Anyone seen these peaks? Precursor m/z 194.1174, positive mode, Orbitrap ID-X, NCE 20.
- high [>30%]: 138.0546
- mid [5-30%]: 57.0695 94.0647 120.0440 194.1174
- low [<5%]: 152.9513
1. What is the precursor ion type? [M+H]+
2. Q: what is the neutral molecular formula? C11H15NO2
3. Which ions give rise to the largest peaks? 138.0546 C7H8NO2+; 120.0440 C7H6NO+; 94.0647 C6H8N+; 57.0695 C4H9+
